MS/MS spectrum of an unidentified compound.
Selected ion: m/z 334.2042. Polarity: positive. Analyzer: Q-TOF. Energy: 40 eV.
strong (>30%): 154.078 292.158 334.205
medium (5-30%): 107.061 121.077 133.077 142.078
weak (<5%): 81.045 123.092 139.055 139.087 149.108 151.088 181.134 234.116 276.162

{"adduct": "[M+H]+", "neutral_mass": "333.1965", "precursor_ion": "C17H25FN5O+", "fragments": "292.158 C14H19FN5O+, 234.116 C11H13FN5+, 154.078 C7H9FN3+, 142.078 C6H9FN3+", "neutral_losses": "C3H6 (propene) to 292.158", "formula": "C17H24FN5O", "rdbe": "8", "groups": "alcohol, aniline nitrogen, pyrrolidine, pyrazole, pyrimidine, aryl fluoride", "smiles": "CCc1ncnc(N2CC(CO)C(c3cnn(C(C)C)c3)C2)c1F"}
